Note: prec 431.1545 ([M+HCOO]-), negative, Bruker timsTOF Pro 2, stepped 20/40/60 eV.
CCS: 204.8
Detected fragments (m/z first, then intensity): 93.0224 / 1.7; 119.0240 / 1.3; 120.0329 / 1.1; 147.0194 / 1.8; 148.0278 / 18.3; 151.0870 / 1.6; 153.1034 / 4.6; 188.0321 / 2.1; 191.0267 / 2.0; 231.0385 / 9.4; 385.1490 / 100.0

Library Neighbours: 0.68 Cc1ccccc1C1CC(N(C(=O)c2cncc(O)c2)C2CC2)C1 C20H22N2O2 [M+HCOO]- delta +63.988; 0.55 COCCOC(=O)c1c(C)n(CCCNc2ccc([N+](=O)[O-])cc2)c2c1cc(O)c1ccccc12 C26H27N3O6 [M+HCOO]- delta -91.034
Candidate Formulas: C17H21F3N4O3 (-0.7 ppm), C13H23N8O4P (-4.4 ppm), C17H26F4O3S (+6.3 ppm); 108 CHNOPSFCl formulas within 10 ppm
Formula: C17H21F3N4O3
Precursor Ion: C18H22F3N4O5-
Fragments: 385.1490 C17H20F3N4O3-; 231.0385 C9H6F3N2O2-; 153.1034 C8H13N2O-; 148.0278 C7H4N2O2-
Smiles: O=C1CC2(CCN(C(=O)NCc3cccc(OCC(F)(F)F)n3)CC2)CN1
